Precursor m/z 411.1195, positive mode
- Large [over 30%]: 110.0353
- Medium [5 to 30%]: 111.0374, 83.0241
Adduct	[M+H]+
Candidate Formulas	C17H15ClN10O (+0.8 ppm), C17H14F4N6O2 (+1.9 ppm), C13H19FN4O10 (+9.0 ppm); 220 CHNOPSFCl formulas within 10 ppm
Formula	C17H14F4N6O2
Fragments	110.0353 C4H4N3O+
Smiles	Cn1cnc(C(=O)N2CCC(c3nc(-c4cccc(F)c4)no3)(C(F)(F)F)C2)n1
Instrument	Bruker timsTOF Pro 2
Collision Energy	60 eV
Ccs	189.3
